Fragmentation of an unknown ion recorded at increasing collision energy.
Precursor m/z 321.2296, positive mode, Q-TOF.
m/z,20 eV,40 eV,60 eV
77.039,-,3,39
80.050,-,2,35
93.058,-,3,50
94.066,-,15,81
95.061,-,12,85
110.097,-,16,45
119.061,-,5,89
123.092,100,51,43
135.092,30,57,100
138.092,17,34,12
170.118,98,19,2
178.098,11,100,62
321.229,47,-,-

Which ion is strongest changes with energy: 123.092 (C7H11N2+) at the low end, 135.092 (C8H11N2+) at the high end.
{"adduct": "[M+H]+", "fragments": "178.098 C9H12N3O+, 170.118 C9H16NO2+, 138.092 C8H12NO+, 135.092 C8H11N2+, 123.092 C7H11N2+, 119.061 C7H7N2+, 110.097 C7H12N+, 95.061 C5H7N2+", "formula": "C17H28N4O2", "smiles": "COCC1CCCCN(C(=O)NCc2c(C3CC3)cnn2C)C1"}
